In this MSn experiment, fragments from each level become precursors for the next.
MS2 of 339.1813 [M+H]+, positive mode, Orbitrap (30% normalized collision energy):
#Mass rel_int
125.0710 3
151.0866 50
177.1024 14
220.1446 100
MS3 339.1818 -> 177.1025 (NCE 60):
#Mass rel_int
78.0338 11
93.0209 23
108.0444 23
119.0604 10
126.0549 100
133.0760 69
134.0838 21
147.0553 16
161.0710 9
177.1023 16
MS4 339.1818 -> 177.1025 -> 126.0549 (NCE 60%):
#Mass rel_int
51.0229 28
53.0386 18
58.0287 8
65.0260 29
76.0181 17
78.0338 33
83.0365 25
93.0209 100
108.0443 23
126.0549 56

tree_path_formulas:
C19H23N4O2+ -(C9H10N2O)-> C10H13N2O+
Q: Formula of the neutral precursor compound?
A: C19H22N4O2
Q: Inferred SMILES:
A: C1CN(c2cc(OC)ccn2)CCN1C(C)c1nc2ccccc2o1
